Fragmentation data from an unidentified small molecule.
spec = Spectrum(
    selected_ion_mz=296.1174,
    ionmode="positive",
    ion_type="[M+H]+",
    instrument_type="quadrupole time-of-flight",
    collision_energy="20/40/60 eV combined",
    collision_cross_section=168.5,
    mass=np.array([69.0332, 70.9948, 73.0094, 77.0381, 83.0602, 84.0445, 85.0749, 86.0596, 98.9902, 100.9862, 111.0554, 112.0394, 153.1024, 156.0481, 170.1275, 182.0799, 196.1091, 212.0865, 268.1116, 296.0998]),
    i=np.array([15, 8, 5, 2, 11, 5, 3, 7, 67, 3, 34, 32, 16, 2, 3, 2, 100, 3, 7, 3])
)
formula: C12H17N5O2S
smiles: n1nc(C)c(C(=O)NCCCc2nc(C(C)C)no2)s1
name: 4-methyl-N-{3-[3-(propan-2-yl)-1,2,4-oxadiazol-5-yl]propyl}-1,2,3-thiadiazole-5-carboxamide
